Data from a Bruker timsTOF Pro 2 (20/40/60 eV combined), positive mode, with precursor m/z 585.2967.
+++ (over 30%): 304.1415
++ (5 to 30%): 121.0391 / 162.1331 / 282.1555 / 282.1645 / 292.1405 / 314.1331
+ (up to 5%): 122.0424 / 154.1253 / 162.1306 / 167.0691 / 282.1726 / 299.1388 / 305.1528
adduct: [2M+Na]+
formula: C17H19N3O
smiles: O=C(Nc1cccnc1)N1CCC(Cc2ccccc2)C1
